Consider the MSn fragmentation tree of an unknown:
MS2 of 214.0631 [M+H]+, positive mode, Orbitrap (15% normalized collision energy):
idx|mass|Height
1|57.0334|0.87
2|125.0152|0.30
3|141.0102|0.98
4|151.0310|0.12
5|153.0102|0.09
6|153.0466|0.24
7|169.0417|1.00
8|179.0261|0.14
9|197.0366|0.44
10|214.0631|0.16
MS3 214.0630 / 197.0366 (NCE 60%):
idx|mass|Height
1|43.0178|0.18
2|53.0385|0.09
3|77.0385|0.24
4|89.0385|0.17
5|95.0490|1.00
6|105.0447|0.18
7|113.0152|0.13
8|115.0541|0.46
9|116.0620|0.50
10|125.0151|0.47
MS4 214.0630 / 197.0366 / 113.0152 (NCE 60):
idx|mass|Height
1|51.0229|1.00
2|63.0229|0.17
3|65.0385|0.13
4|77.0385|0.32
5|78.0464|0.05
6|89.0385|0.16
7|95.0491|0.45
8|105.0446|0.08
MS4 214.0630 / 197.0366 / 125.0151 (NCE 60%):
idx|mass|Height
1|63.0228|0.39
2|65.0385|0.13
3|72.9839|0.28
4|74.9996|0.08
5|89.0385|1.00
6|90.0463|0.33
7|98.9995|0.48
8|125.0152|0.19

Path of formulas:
C10H13ClNO2+, minus H3N gives C10H10ClO2+, minus C4H4O2 gives C6H6Cl+
C10H13ClNO2+, minus H3N gives C10H10ClO2+, minus C3H4O2 gives C7H6Cl+
Formula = C10H12ClNO2
Class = Organic acids and derivatives > Carboxylic acids and derivatives
Smiles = CCC(N)(C(=O)O)c1cccc(Cl)c1
